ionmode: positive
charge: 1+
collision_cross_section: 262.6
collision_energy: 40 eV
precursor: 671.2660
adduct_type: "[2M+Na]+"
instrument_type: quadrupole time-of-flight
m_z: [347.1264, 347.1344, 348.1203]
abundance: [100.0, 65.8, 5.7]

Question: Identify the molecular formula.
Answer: C18H17FN4O
Question: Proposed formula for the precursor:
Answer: C36H34F2N8NaO2+
